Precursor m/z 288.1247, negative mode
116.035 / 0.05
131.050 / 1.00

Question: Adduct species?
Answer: [M-H]-
Question: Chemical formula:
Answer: C16H19NO4
Question: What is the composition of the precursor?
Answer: C16H18NO4-
Question: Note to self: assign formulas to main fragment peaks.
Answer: 131.050 C9H7O-
Question: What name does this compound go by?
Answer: N-[(4-hydroxyoxan-4-yl)methyl]-5-methyl-1-benzofuran-2-carboxamide
Question: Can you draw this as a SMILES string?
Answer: Cc1ccc2oc(C(=O)NCC3(O)CCOCC3)cc2c1
Question: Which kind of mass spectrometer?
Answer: Bruker timsTOF Pro 2
Question: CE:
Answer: 40 eV
